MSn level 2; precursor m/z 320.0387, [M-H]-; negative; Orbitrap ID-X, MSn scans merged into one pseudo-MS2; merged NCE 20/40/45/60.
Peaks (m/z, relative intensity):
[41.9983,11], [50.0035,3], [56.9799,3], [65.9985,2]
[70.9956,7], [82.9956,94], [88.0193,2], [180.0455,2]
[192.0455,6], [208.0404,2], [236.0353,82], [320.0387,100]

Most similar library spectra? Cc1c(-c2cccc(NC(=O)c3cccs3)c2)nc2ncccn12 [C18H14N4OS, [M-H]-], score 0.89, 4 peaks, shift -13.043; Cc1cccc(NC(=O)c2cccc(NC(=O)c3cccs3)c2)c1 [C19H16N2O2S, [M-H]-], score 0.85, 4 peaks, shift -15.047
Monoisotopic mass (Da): 321.0460
Formula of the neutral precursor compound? C18H11NO3S
Assign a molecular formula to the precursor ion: C18H10NO3S-
Fragment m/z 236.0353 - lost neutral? C4H4S
Substructure-indicative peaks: 41.9983 = cyanate
Molecular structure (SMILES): c1c(NC(=O)c2cccs2)ccc2c(=O)c3ccccc3oc12
